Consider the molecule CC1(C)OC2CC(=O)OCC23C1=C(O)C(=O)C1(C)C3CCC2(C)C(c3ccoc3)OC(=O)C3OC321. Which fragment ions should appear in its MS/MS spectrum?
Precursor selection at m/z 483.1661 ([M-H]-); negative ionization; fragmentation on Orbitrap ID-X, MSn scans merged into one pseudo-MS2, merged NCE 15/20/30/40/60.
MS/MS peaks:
above 30% of base peak: 67.0188	161.0607	421.1633. 5-30%: 41.0031	81.0345	135.0451	163.0401	259.0962	395.1480. below 5%: 43.0188	87.0087	255.1378	293.1172	377.1368	423.1422	483.1645.
